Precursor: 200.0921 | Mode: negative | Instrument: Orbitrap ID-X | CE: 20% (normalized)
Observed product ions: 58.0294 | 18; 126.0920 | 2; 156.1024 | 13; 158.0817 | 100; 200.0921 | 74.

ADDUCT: [M-H]-
NEUTRAL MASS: 201.1001
PRECURSOR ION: C9H14NO4-
NEUTRAL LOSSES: C2H2O (ketene) to 158.0817; CO2 (carbon dioxide) to 156.1024
FORMULA: C9H15NO4
GROUPS: carboxylic acid; amide
SMILES: CC(=O)NC(C(=O)O)C1CCOCC1
